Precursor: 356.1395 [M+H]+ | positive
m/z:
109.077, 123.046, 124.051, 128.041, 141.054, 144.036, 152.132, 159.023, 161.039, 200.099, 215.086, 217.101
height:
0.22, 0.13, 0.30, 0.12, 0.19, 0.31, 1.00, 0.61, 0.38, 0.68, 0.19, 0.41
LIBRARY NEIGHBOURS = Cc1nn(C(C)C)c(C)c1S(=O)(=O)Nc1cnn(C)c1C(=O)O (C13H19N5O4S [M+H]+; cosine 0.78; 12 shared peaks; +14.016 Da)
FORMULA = C14H21N5O4S
PRECURSOR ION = C14H22N5O4S+
SMILES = Cc1nn(CC(C)C)c(C)c1S(=O)(=O)Nc1cnn(C)c1C(=O)O
INSTRUMENT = Bruker timsTOF Pro 2
COLLISION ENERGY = 40 eV
CCS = 177.6
